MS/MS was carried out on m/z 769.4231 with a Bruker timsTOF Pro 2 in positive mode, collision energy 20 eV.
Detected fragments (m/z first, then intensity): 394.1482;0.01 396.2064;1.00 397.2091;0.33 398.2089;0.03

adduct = [2M+Na]+
neutral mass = 373.2166
formula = C21H28FN3O2
rdbe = 9
